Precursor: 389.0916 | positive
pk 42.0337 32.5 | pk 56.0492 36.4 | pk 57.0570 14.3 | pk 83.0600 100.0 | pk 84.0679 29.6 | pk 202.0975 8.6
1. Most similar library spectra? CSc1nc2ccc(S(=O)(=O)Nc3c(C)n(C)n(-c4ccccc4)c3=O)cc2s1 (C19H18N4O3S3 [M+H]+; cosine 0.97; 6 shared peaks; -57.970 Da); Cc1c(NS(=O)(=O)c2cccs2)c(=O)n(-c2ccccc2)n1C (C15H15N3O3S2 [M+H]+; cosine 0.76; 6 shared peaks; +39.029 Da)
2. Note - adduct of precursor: [M+H]+
3. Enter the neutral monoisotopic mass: 388.0841
4. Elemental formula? C17H16N4O5S
5. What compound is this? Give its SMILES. Cc1c(NS(=O)(=O)c2ccccc2[N+](=O)[O-])c(=O)n(-c2ccccc2)n1C
6. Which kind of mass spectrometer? Orbitrap ID-X
7. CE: 60% (normalized)
